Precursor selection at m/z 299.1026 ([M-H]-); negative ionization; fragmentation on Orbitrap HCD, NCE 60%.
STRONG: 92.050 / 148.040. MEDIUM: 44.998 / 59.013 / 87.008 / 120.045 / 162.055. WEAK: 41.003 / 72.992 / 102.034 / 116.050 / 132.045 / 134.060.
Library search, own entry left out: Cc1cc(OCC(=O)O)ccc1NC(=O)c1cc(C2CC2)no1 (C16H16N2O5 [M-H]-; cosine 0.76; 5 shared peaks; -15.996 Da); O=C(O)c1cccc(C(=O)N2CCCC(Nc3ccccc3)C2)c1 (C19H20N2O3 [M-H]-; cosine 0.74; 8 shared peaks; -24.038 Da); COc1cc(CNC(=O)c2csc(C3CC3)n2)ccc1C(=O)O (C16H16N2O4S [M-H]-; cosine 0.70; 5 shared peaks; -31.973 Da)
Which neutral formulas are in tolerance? C11H16F4N2O3 (+0.6 ppm), C16H19ClF2O (+2.1 ppm), C14H18F2N2OS (-3.0 ppm), C10H21ClN2O6 (+3.5 ppm), C16H16N2O4 (-3.8 ppm); 20 CHNOPSFCl formulas within 5 ppm
MolecularFormula: C16H16N2O4
Label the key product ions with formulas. 162.055 C9H8NO2-, 148.040 C8H6NO2-, 120.045 C7H6NO-, 92.050 C6H6N-, 59.013 C2H3O2-
Resolved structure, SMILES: O=C(Nc1ccccc1)C(O)C(O)C(=O)Nc1ccccc1
Record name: 2,3-dihydroxy-N,N'-diphenylbutanediamide
